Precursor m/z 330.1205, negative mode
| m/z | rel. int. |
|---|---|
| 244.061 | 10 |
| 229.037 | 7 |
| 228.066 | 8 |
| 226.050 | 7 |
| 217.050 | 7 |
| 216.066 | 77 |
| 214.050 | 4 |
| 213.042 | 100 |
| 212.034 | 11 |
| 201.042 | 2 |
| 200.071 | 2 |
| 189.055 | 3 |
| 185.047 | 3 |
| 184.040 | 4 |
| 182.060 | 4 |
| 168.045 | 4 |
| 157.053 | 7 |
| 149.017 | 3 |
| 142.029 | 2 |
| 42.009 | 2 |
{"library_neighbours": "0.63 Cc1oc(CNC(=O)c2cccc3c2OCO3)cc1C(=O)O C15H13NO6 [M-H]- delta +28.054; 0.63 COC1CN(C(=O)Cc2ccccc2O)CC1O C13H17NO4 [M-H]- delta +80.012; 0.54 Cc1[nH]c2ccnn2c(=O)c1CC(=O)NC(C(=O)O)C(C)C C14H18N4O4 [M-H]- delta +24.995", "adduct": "[M-H]-", "formula": "C15H17N5O4", "precursor_ion": "C15H16N5O4-", "fragments": "228.066 C13H10NO3-, 213.042 C10H5N4O2-, 157.053 C8H5N4-", "groups": "ester, methoxy, benzene ring", "smiles": "COC(=O)C1=C(C)Nc2nnnn2C1c1ccc(OC)cc1OC", "instrument": "Orbitrap ID-X", "collision_energy": "NCE 60"}
